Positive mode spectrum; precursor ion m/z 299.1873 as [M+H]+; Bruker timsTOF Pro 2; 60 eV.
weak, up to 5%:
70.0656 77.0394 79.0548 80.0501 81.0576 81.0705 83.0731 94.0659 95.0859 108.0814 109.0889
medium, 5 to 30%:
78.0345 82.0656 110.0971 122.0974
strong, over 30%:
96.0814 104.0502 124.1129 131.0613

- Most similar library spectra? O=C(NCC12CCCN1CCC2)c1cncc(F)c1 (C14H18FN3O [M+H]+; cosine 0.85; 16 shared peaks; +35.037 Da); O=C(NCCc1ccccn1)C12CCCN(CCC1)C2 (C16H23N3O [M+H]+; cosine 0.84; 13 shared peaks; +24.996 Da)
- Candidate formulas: C17H22N4O (+2.2 ppm), C15H27N2O2P (-3.3 ppm), C17H30S2 (+3.8 ppm); 17 CHNOPSFCl formulas within 10 ppm
- Formula: C17H22N4O
- Degrees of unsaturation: 9
- 2D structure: O=C(Cc1cnn2ccccc12)NCC12CCCN1CCC2
